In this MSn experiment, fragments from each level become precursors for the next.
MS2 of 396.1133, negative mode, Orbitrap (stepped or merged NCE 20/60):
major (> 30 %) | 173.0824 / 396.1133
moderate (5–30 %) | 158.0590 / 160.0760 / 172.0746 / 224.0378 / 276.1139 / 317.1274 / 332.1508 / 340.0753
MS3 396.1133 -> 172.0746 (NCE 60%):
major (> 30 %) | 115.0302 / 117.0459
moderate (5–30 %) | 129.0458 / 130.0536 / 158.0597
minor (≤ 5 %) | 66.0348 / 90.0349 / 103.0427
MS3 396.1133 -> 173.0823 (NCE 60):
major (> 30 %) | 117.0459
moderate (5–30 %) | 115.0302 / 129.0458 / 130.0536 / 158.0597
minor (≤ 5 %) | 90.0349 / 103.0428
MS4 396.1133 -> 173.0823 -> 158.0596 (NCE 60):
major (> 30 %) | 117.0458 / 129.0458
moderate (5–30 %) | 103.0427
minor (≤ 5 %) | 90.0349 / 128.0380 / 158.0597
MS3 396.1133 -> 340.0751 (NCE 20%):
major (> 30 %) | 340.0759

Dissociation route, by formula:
C19H18N5O3S- -(C10H10NO3S)-> C9H8N4-
C19H18N5O3S- -(C10H9NO3S)-> C9H9N4- -(CH3)-> C8H6N4-
C19H18N5O3S- -(C2H4N2)-> C17H14N3O3S-
Adduct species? [M-H]-. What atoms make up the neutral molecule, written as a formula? C19H19N5O3S. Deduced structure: c1cc(NS(=O)(=O)c2ccc(N3CCCC3=O)cc2)ccc1-c1nncn1C. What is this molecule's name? N-[4-(4-methyl-4H-1,2,4-triazol-3-yl)phenyl]-4-(2-oxopyrrolidin-1-yl)benzenesulfonamide.
